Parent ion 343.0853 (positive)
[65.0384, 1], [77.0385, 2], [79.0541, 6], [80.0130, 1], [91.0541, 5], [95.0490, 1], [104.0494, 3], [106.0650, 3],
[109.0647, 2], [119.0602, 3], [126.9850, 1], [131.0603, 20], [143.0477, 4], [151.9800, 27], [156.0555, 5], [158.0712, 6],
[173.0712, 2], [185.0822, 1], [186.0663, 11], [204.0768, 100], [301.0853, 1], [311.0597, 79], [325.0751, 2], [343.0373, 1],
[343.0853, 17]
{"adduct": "[M+H]+", "neutral_mass": "342.0787", "formula": "C16H14N4O3S", "groups": "ester, amide, methoxy, benzene ring, thiophene", "smiles": "COC(=O)c1sccc1NC(=O)c1ncn(-c2ccc(C)cc2)n1", "instrument": "Orbitrap ID-X, MSn scans merged into one pseudo-MS2", "collision_energy": "NCE 15/20/40/60 merged"}
